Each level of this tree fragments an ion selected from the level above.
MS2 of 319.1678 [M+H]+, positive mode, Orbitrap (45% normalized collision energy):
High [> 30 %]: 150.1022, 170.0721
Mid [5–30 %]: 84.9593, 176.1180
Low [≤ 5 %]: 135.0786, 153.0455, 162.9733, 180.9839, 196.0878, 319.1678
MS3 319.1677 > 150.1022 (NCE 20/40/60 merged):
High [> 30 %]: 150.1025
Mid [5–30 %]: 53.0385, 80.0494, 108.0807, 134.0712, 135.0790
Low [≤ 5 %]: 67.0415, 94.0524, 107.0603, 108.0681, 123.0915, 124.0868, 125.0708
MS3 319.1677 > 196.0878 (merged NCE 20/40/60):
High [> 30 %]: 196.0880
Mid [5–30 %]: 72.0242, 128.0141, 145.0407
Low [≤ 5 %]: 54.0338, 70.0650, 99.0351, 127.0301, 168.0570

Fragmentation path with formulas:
C15H20FN6O+ -(C7H8FN3O)-> C8H12N3+
C15H20FN6O+ -(C6H9N3)-> C9H11FN3O+
FORMULA	C15H19FN6O
SMILES	O=c1[nH]c(N2CCN(c3ncc(CC)cn3)CC2)nc(C)c1F
